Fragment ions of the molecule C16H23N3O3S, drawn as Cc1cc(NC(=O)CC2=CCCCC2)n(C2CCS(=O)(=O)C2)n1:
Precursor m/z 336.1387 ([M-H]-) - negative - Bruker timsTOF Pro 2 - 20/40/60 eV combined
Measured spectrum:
strong (>30%): 96.056 [C4H6N3-] 218.130 [C12H16N3O-]
medium (5-30%): 121.066 [C8H9O-] 122.036 [C5H4N3O-]
weak (<5%): 93.034 [C6H5O-]
Ion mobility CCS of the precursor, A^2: 193.7
